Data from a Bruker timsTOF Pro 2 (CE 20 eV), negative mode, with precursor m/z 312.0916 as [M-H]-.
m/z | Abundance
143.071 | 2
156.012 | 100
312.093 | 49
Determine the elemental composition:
C14H19NO5S
Fragment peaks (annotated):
156.012 C6H6NO2S-
Rings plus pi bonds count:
6
Present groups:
carboxylic acid, sulfonamide, benzene ring
Please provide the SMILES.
O=C(O)C(CNS(=O)(=O)c1ccccc1)C1CCOCC1
